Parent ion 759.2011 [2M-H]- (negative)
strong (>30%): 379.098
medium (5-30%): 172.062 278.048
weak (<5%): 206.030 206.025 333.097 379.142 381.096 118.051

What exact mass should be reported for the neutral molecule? 380.1042. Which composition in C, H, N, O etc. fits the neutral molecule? C17H20N2O6S. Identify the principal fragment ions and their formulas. 172.062 C7H10NO4-. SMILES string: CC(O)(CNC(=O)CCNS(=O)(=O)c1ccc2ccccc2c1)C(=O)O. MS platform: Bruker timsTOF Pro 2. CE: 40 eV. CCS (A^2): 250.8.
